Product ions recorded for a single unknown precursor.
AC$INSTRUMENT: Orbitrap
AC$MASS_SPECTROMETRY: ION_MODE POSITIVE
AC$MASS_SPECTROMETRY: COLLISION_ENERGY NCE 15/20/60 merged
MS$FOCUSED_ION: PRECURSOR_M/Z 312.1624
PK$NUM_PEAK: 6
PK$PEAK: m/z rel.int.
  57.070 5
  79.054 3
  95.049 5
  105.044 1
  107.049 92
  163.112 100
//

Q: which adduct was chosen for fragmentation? [M+H]+
Give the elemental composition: C16H25NO3S
Which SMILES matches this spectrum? CCCCOc1ccc(CNC2(C)CCS(=O)(=O)C2)cc1
